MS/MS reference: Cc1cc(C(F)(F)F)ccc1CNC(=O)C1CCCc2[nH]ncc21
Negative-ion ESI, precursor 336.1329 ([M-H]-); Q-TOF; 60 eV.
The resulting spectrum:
93.046,770; 117.046,78; 119.061,457; 121.077,58; 147.057,32; 159.043,999; 168.063,35
CCS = 179.9
